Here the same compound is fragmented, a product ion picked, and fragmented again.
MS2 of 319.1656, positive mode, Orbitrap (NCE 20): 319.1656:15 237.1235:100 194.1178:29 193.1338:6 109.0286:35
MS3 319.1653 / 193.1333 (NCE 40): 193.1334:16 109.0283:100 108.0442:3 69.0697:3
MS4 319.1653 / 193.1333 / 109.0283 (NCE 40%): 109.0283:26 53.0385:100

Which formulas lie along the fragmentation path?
C17H23N2O4+, minus C6H6O3 gives C11H17N2O+
Precursor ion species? [M+H]+. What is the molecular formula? C17H22N2O4. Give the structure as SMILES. Cc1ccc(C(=O)NCC(C)(C)CNC(=O)c2ccc(C)o2)o1. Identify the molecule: N-{2,2-dimethyl-3-[(5-methyl-2-furoyl)amino]propyl}-5-methyl-2-furamide.
